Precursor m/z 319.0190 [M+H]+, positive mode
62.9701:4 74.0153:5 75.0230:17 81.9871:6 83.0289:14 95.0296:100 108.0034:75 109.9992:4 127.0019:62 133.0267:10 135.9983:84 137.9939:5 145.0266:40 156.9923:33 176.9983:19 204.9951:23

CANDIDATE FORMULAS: C12H9F3N2OS2 (+2.8 ppm), C7H10ClF2N4O4P (+6.6 ppm), C10F6N6 (+9.0 ppm); 93 CHNOPSFCl formulas within 10 ppm
FORMULA: C12H9F3N2OS2
PRECURSOR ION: C12H10F3N2OS2+
FRAGMENTS: 176.9983 C7H4F3S+; 156.9923 C7H3F2S+; 81.9871 C4H2S+; 75.0230 C6H3+; 74.0153 C6H2+
NAME: N-(5-methyl-1,3-thiazol-2-yl)-4-[(trifluoromethyl)sulfanyl]benzamide
SMILES: FC(F)(F)Sc1ccc(C(=O)Nc2ncc(C)s2)cc1
INSTRUMENT: Bruker timsTOF Pro 2
COLLISION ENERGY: 60 eV
CCS: 168.4
